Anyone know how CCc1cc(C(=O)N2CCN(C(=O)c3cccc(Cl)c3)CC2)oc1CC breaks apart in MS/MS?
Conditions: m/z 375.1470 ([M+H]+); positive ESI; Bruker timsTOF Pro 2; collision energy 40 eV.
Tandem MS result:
strong (>30%): 151.076 [C9H11O2+]
medium (5-30%): 111.000 [C6H4Cl+] 138.995 [C7H4ClO+]
weak (<5%): 95.086 [C7H11+]
